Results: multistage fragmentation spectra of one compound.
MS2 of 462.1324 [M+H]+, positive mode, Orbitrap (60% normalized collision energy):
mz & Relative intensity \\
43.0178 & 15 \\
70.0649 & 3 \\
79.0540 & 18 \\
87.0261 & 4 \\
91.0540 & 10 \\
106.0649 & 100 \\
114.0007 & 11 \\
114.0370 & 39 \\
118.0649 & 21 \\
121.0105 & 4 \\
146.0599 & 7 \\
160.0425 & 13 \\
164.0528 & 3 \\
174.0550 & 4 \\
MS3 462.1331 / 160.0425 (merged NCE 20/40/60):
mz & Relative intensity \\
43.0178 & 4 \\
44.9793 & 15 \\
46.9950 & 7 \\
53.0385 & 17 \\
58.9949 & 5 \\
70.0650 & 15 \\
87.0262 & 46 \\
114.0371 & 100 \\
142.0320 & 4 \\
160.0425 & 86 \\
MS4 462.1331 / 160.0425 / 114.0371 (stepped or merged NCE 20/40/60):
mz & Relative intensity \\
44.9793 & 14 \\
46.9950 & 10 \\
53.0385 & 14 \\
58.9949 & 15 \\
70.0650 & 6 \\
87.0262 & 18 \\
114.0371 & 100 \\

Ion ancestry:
C21H24N3O7S+, minus C15H14N2O5 gives C6H10NO2S+, minus CH2O2 gives C5H8NS+
{"formula": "C21H23N3O7S", "smiles": "Cc1oc(=O)oc1COC(=O)C1N2C(=O)C(NC(=O)C(N)c3ccccc3)C2SC1(C)C", "name": "Lenampicillin"}
